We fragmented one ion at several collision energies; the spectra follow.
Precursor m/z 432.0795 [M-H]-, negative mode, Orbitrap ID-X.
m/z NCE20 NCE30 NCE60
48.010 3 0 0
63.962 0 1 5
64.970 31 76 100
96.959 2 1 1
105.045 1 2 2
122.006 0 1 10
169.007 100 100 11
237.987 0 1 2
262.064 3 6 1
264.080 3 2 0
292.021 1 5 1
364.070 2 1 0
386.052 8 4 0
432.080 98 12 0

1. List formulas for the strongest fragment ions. 64.970 HO2S-
2. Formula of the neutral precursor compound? C18H19N5O4S2
3. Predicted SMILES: O=S(=O)(NCc1cccnc1)c1cc(-c2nnc(C(=O)N3CCCC3)o2)sc1C
4. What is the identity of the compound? 2-METHYL-N-[(PYRIDIN-3-YL)METHYL]-5-[5-(PYRROLIDINE-1-CARBONYL)-1,3,4-OXADIAZOL-2-YL]THIOPHENE-3-SULFONAMIDE
